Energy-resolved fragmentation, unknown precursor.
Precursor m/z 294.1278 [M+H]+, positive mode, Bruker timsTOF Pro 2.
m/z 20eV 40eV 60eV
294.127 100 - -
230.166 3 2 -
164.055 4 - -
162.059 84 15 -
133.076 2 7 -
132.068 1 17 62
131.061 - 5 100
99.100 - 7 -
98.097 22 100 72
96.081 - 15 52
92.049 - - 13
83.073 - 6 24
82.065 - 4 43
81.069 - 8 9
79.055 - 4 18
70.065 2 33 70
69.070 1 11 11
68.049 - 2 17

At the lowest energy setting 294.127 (C14H20N3O2S+) is the base peak; at the highest, 131.061 (C8H7N2+) is.
- Elemental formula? C14H19N3O2S
- Resolved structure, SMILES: Cc1nc2ccccc2n1S(=O)(=O)N1CCCCCC1
